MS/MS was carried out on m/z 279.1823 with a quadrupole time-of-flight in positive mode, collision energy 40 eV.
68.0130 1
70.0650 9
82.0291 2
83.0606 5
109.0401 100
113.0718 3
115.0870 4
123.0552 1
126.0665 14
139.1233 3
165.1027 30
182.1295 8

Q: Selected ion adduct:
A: [M+H]+
Q: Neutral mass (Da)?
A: 278.1743
Q: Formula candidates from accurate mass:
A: C14H22N4O2 (+2.7 ppm), C14H30OS2 (+4.4 ppm), C9H23ClN8 (+5.8 ppm); 8 CHNOPSFCl formulas within 10 ppm
Q: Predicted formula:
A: C14H22N4O2
Q: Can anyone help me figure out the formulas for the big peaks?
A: 182.1295 C9H16N3O+, 165.1027 C9H13N2O+, 139.1233 C8H15N2+, 126.0665 C5H8N3O+, 115.0870 C5H11N2O+, 109.0401 C5H5N2O+, 83.0606 C4H7N2+, 70.0650 C4H8N+
Q: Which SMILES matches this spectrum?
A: CCCCn1cc(C(=O)NC2CCCNC2=O)c(C)n1
